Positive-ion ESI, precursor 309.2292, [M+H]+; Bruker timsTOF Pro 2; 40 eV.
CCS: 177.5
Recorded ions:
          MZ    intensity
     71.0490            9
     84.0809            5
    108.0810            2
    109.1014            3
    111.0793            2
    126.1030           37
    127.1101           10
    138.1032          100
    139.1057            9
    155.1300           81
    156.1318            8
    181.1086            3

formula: C16H28N4O2
smiles: CC(C)c1nnc(CNC(=O)C2CCCOC2C(C)C)n1C
name: N-{[4-methyl-5-(propan-2-yl)-4H-1,2,4-triazol-3-yl]methyl}-2-(propan-2-yl)oxane-3-carboxamide
